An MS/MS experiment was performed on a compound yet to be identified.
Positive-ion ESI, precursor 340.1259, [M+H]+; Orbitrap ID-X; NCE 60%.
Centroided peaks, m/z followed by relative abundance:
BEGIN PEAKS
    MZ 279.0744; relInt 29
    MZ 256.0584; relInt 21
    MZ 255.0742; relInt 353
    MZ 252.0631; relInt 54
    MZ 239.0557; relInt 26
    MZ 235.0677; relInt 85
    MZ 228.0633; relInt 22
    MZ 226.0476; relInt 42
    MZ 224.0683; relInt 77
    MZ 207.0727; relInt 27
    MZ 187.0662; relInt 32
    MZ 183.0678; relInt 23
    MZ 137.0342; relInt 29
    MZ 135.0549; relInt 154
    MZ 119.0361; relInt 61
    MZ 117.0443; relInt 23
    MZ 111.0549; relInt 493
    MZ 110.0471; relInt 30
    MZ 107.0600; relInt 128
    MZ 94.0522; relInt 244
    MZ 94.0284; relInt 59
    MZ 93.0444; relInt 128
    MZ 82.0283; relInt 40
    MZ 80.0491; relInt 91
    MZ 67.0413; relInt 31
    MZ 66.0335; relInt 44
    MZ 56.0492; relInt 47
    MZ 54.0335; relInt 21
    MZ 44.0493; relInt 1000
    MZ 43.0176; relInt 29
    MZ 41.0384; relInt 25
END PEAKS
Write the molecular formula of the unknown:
C16H16F3N3O2
Predicted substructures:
amide; primary amine; benzene ring; pyridine; trifluoromethyl
Compound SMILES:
CC(N)CC(=O)Nc1ccc(Oc2ccc(C(F)(F)F)cc2)nc1
